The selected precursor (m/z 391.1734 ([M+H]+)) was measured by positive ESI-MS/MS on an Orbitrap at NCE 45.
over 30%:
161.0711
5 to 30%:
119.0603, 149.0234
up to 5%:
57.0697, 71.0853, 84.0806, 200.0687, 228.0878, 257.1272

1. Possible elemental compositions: C20H21F3N4O (-1.6 ppm), C15H27FN6OS2 (-2.7 ppm), C15H19FN10O2 (-3.9 ppm), C20H27ClN4S (+4.2 ppm); 53 CHNOPSFCl formulas within 5 ppm
2. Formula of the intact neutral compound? C20H21F3N4O
3. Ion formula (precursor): C20H22F3N4O+
4. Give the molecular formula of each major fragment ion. 161.0711 C9H9N2O+, 119.0603 C7H7N2+
5. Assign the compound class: Organoheterocyclic compounds > Diazinanes > Piperazines
6. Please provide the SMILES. O=c1[nH]c2ccccc2n1CCN1CCN(c2cccc(C(F)(F)F)c2)CC1
7. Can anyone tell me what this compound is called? Flibanserin
